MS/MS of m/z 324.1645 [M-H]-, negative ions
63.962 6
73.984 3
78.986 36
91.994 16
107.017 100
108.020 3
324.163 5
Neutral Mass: 325.1712
Formula: C17H27NO3S
Smiles: c1cc(C(C)C)ccc1C(NC(=O)C(C)S(C)(=O)=O)C(C)C
Instrument: Bruker timsTOF Pro 2
Collision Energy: 20/40/60 eV combined
Ccs: 183.5
